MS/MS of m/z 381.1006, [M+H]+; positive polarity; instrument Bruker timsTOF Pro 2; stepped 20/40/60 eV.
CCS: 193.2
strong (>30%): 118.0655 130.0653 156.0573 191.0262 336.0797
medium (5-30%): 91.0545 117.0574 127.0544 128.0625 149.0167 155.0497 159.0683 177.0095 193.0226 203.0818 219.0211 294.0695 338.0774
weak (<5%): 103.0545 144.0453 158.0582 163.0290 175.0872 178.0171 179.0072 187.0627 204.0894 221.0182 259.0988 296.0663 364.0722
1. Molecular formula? C21H17ClN2O3
2. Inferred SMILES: NC(=O)C1Cc2ccccc2N1C(=O)COc1ccc(Cl)c2ccccc12
